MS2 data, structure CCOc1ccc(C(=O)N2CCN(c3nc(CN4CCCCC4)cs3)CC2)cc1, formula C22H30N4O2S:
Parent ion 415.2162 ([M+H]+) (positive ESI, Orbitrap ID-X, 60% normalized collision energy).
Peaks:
strong (>30%): 121.028 [C7H5O2+] 149.059 [C9H9O2+] 330.127 [C17H20N3O2S+]
medium (5-30%): 135.080 139.032 [C6H7N2S+] 147.044 [C9H7O2+] 148.050 163.061 180.058 [C8H10N3S+] 202.086 [C12H12NO2+] 208.054 [C9H10N3OS+] 218.117 [C13H16NO2+] 246.058 287.085 [C15H15N2O2S+] 302.095 [C15H16N3O2S+] 302.132 [C16H20N3OS+]
